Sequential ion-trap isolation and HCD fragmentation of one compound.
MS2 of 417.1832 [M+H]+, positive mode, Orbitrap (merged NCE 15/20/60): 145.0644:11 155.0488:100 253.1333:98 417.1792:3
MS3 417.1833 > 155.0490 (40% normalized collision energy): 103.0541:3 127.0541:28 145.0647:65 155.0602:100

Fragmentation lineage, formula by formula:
C23H22FN6O+ -(C12H15FN6)-> C11H7O+
Neutral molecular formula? C23H21FN6O. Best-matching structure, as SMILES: n1nc(CN2CCN(C(=O)c3cccc4ccccc34)CC2)n(-c2cccc(F)c2)n1.
